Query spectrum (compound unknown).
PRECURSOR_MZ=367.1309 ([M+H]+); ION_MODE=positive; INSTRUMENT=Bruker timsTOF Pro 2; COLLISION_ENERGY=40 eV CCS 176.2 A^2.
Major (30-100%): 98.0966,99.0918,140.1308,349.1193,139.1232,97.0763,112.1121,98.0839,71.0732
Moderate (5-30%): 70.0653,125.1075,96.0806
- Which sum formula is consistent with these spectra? C15H21F3N2O3S
- Structure, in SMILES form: FC(F)(F)c1ccccc1S(=O)(=O)N1CCN(CC(C)(C)O)CC1
